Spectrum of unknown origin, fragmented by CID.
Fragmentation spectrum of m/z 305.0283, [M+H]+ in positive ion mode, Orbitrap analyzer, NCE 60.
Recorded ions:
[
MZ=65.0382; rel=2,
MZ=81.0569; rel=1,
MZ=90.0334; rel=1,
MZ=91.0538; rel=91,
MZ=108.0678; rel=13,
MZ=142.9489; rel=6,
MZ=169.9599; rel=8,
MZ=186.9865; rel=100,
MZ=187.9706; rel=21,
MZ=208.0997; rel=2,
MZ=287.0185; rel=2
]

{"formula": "C14H13BrN2O", "groups": "amide; benzene ring; pyridine; aryl bromide", "smiles": "Cc1nc(NC(=O)Cc2ccccc2)ccc1Br"}
